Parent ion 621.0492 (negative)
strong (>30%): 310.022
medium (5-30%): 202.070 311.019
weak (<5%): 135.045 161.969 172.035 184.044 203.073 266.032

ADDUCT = [2M-H]-
NEUTRAL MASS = 311.0286
FORMULA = C13H13NO4S2
PRECURSOR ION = C26H25N2O8S4-
GROUPS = carboxylic acid; sulfonamide; benzene ring; thiophene
SMILES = O=C(O)c1cccc(CCNS(=O)(=O)c2cccs2)c1
INSTRUMENT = Bruker timsTOF Pro 2
COLLISION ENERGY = 20/40/60 eV combined
CCS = 227.9
